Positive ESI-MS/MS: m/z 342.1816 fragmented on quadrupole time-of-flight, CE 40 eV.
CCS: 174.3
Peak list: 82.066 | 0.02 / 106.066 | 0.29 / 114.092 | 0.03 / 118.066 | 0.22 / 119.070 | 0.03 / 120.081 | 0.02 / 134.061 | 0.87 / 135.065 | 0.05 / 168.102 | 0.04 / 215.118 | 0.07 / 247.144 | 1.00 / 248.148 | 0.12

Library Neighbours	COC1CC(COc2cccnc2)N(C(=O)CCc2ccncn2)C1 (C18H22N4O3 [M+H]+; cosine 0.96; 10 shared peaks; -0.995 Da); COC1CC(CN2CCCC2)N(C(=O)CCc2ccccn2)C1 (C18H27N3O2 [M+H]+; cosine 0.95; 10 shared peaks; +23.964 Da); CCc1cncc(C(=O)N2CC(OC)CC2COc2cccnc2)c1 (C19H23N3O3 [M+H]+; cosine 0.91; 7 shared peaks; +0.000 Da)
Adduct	[M+H]+
Candidate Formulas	C19H23N3O3 (+1.1 ppm), C14H24ClN7O (+3.6 ppm), C12H28N3O6P (+8.1 ppm); 42 CHNOPSFCl formulas within 10 ppm
Formula	C19H23N3O3
Rdbe	10
Name	1-[(2S,4R)-4-methoxy-2-[(pyridin-3-yloxy)methyl]pyrrolidin-1-yl]-3-(pyridin-2-yl)propan-1-one
Smiles	COC1CC(COc2cccnc2)N(C(=O)CCc2ccccn2)C1
